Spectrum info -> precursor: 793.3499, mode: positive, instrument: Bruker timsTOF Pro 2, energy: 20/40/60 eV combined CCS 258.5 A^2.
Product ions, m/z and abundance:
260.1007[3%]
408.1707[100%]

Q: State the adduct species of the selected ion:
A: [2M+Na]+
Q: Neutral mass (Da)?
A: 385.1802
Q: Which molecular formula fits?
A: C21H24FN3O3
Q: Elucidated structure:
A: Cc1ccc(F)cc1C1(c2noc(C3CCC(C(=O)N4CCCC4)O3)n2)CC1
Q: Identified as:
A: 3-[1-(5-fluoro-2-methylphenyl)cyclopropyl]-5-[(2S,5R)-5-(pyrrolidine-1-carbonyl)oxolan-2-yl]-1,2,4-oxadiazole
